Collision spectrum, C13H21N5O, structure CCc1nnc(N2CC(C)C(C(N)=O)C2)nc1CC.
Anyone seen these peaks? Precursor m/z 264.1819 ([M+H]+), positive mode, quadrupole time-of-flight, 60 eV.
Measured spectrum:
(92.0497, 100) (C6H6N+)
(82.0653, 35) (C5H8N+)
(109.0764, 35) (C6H9N2+)
(80.0498, 31) (C5H6N+)
(65.0387, 31) (C5H5+)
(119.0603, 23) (C7H7N2+)
(77.0388, 19) (C6H5+)
(107.0604, 18) (C6H7N2+)
